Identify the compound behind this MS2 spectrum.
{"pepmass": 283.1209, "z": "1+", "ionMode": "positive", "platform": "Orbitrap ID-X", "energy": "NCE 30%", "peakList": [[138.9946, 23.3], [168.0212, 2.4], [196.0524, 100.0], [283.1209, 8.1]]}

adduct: [M+H]+
formula: C14H19ClN2O2
smiles: O=C(NCCCN1CCOCC1)c1ccc(Cl)cc1
name: Eprobemide
